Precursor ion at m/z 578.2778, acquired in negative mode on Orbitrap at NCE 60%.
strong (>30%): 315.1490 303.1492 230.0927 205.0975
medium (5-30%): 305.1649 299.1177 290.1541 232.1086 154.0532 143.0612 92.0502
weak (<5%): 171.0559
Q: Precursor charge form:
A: [M-H]-
Q: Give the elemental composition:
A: C34H37N5O4
Q: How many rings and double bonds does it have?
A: 19
Q: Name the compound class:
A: Anilides
Q: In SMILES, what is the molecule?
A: Cc1c(NC(=O)c2ccc(C(C)(C)C)cc2)cccc1-c1cn(C)c(=O)c(Nc2ccc(C(=O)N3CCOCC3)cc2)n1
